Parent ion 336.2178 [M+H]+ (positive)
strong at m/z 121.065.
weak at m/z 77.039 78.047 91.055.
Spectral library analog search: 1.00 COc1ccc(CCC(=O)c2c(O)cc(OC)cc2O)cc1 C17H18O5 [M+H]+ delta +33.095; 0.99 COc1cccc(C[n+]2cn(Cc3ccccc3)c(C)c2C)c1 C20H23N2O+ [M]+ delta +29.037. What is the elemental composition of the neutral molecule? C19H29NO4. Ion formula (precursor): C19H30NO4+. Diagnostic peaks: 121.065 = methoxybenzyl, 91.055 = benzyl/tropylium, 77.039 = phenyl. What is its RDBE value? 6. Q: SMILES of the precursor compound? COc1ccc(COCC(O)CN2CCOC3CCCCC32)cc1. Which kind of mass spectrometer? Bruker timsTOF Pro 2. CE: 40 eV. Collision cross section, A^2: 174.4.
